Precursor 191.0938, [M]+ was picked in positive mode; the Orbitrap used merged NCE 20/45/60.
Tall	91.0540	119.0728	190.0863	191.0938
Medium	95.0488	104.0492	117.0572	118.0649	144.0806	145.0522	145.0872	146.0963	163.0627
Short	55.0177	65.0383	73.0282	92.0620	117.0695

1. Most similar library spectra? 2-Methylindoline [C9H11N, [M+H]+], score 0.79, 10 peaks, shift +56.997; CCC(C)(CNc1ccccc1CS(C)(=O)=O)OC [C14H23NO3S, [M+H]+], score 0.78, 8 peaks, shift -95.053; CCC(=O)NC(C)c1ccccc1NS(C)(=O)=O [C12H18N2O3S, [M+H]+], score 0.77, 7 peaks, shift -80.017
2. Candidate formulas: C11H13NO2 (-1.5 ppm), C6H14ClN5 (+3.0 ppm)
3. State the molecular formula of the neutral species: C11H13NO2
4. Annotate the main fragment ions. 190.0863 C11H12NO2+; 163.0627 C9H9NO2+; 144.0806 C10H10N+; 119.0728 C8H9N+; 118.0649 C8H8N+; 117.0572 C8H7N+; 104.0492 C7H6N+; 91.0540 C7H7+
5. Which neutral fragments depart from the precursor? C2H4 (ethylene) to 163.0627
6. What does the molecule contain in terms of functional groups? carboxylic acid; aniline nitrogen; benzene ring; pyrrolidine
7. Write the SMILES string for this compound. OC(=O)C1CCN(c2ccccc2)C1
